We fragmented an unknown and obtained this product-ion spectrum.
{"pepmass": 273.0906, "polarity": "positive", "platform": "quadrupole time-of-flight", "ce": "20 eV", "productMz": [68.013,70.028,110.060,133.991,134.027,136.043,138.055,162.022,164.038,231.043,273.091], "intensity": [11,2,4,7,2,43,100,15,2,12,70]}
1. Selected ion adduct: [M+H]+
2. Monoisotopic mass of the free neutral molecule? 272.0831
3. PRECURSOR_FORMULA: C11H17N2O4S+
4. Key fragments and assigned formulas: 162.022 C5H8NO3S+, 138.055 C7H8NO2+, 136.043 C4H10NO2S+
5. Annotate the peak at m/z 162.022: C5H8NO3S+
6. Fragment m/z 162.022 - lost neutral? C6H9NO
7. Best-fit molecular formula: C11H16N2O4S
8. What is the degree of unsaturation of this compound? 5
9. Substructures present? amide
10. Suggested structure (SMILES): O=S1(=O)CCN(C(=O)c2cc(C(C)C)no2)CC1
